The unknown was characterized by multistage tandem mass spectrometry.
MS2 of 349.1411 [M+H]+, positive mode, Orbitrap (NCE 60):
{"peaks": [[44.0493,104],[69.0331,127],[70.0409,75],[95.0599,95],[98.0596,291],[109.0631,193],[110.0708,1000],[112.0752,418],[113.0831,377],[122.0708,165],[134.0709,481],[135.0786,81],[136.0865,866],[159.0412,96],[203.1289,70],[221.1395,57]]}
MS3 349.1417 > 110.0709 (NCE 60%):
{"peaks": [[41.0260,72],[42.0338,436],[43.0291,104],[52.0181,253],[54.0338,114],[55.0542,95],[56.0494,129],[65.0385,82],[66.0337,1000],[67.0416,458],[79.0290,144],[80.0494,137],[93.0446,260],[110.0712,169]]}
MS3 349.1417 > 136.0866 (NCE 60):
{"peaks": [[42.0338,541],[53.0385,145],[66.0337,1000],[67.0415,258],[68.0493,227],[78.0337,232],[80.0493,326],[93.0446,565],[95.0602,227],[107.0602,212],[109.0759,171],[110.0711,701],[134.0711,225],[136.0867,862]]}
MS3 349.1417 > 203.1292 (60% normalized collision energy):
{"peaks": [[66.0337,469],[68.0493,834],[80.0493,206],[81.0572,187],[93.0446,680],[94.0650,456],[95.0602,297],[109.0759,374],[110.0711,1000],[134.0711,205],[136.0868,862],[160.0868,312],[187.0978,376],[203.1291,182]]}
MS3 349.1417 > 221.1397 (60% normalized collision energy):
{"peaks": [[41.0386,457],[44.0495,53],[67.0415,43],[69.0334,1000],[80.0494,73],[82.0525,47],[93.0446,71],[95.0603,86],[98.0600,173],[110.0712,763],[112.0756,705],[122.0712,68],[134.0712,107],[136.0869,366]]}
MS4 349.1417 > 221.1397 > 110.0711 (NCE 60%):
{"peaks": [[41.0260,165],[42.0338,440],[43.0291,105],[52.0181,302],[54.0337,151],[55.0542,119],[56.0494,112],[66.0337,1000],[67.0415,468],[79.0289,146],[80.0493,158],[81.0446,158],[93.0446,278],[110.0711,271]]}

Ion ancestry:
C17H22ClN4O2+ -(C12H14ClNO2)-> C5H8N3+
C17H22ClN4O2+ -(C10H12ClNO2)-> C7H10N3+
C17H22ClN4O2+ -(C6H7ClO2)-> C11H15N4+
C17H22ClN4O2+ -(C6H5ClO)-> C11H17N4O+ -(C6H9NO)-> C5H8N3+
Formula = C17H21ClN4O2
Smiles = Cc1ccc(NCCNC(=O)C(C)(C)Oc2ccc(Cl)cc2)nn1
